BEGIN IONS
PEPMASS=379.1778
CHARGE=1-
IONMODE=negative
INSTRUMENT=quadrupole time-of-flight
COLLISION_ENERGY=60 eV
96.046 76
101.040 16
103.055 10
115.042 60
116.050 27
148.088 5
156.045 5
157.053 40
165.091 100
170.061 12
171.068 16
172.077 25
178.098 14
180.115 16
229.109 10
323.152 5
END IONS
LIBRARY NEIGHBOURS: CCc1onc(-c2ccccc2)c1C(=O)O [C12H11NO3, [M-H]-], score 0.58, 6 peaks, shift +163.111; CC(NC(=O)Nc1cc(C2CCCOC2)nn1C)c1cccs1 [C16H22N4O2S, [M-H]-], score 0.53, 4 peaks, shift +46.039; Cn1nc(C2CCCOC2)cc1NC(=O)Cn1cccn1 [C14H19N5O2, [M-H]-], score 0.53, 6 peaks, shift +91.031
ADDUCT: [M-H]-
NEUTRAL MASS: 380.1848
FORMULA: C21H24N4O3
PRECURSOR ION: C21H23N4O3-
FRAGMENTS: 180.115 C9H14N3O-, 172.077 C11H10NO-, 171.068 C9H7N4-, 116.050 C8H6N-, 96.046 C5H6NO-
SMILES: CCc1onc(-c2ccccc2)c1C(=O)Nc1cc(C2CCCOC2)nn1C
NAME: 5-ethyl-N-[1-methyl-3-(oxan-3-yl)-1H-pyrazol-5-yl]-3-phenyl-1,2-oxazole-4-carboxamide
